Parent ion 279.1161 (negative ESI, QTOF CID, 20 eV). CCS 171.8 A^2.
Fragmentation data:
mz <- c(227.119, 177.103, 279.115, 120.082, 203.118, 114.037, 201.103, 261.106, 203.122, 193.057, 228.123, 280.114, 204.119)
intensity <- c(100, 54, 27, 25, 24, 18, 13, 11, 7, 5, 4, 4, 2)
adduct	[M-H]-
formula	C14H20N2O2S
groups	amide; tertiary amine; benzene ring
smiles	CCc1cccc(NC(=O)CN2CCS(=O)CC2)c1
name	N-(3-ethylphenyl)-2-(1-oxo-1lambda4-thiomorpholin-4-yl)acetamide
